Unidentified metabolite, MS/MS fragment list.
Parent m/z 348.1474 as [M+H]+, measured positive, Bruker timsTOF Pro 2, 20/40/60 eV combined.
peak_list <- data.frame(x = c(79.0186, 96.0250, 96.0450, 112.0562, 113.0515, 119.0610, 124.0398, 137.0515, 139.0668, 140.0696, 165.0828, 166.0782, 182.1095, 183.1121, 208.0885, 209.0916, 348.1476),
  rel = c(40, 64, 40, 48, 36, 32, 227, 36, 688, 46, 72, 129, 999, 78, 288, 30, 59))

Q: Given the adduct [M+H]+, what is the neutral mass? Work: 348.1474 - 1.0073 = 347.1401 Da.
Formula: C16H18FN5O3, +2.2 ppm, RDBE 10 (one of 64 candidates at 10 ppm).
What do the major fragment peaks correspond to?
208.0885 C10H11FN3O+, loss of C6H8N2O2
182.1095 C9H13FN3+, loss of C7H6N2O3
166.0782 C8H9FN3+, loss of C8H10N2O3
165.0828 C9H10FN2+, loss of C7H9N3O3
139.0668 C7H8FN2+, loss of C9H11N3O3
124.0398 C6H6NO2+, loss of C10H13FN4O
96.0250 C5H3FN+, loss of C11H16N4O3
Bond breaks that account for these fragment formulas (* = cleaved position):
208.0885 *C(=O)N1CCN(c2ncccc2F)CC1
182.1095 *N1CCN(c2ncccc2F)CC1
165.0828 *CCN(CC*)c1ncccc1F
124.0398 *Cc1ccc(C(N)=O)o1
Annotation: NC(=O)c1ccc(CNC(=O)N2CCN(c3ncccc3F)CC2)o1, C16H18FN5O3
